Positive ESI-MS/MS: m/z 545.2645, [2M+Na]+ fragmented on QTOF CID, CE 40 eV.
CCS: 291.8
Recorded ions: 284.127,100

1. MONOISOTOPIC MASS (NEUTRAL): 261.1365
2. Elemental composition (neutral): C15H19NO3
3. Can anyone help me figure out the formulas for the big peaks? 284.127 C15H19NNaO3+
